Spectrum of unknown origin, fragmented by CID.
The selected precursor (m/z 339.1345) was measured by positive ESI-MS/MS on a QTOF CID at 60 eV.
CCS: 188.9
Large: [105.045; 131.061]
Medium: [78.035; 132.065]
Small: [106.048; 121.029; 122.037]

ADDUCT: [M+H]+
FORMULA: C19H18N2O4
GROUPS: ester; methoxy; benzene ring; pyridine; imidazole
SMILES: C=CCOc1ccc(C(=O)OCc2cn3ccccc3n2)cc1OC
